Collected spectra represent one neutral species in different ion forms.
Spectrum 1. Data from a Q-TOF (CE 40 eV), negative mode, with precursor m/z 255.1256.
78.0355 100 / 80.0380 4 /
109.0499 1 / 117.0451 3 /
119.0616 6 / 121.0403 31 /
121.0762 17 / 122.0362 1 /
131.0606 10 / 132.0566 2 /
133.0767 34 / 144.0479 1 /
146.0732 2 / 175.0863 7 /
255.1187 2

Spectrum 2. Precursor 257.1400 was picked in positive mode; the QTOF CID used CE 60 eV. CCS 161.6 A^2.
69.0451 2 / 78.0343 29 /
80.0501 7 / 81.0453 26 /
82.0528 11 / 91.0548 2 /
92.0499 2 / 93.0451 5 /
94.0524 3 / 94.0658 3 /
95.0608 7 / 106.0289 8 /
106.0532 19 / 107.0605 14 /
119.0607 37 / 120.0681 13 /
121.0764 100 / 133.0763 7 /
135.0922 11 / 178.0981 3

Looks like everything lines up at 256.1329 from 255.1256 as [M-H]-, 256.1327 from 257.1400 as [M+H]+ neutral.
Based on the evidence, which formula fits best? C14H16N4O. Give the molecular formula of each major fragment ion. from the [M+H]+ precursor, 121.0764 C7H9N2+; 119.0607 C7H7N2+; 106.0532 C6H6N2+; 81.0453 C4H5N2+; 78.0343 C5H4N+. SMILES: c12nccn1CCC(CNC(=O)c1ccncc1)C2.
